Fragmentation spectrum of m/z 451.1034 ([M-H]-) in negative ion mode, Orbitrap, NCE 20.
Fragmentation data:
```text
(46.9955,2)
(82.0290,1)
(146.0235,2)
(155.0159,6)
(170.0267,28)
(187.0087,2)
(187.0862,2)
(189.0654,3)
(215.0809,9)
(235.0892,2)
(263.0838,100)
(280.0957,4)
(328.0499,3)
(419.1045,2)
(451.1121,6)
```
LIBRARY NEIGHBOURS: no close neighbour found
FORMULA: C20H25ClN4O2S2
